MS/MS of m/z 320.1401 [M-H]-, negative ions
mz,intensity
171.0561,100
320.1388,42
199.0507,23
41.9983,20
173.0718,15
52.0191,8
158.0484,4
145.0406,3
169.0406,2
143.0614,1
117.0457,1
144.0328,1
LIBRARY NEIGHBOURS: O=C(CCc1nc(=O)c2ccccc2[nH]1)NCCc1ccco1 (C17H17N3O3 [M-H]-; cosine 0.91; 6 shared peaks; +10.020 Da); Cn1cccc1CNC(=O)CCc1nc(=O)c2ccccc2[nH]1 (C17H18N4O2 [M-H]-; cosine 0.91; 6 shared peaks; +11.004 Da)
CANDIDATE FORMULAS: C11H20F5N3O2 (-0.6 ppm), C11H23N5O4S (+0.9 ppm), C19H19N3O2 (-1.1 ppm), C12H19N9S (-3.2 ppm); 17 CHNOPSFCl formulas within 5 ppm
FORMULA: C19H19N3O2
CLASS: Organoheterocyclic compounds > Diazanaphthalenes > Benzodiazines
SMILES: CC(NC(=O)CCc1nc2ccccc2c(=O)[nH]1)c1ccccc1
INSTRUMENT: Orbitrap ID-X, MSn scans merged into one pseudo-MS2
COLLISION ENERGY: merged NCE 20/40/45/60
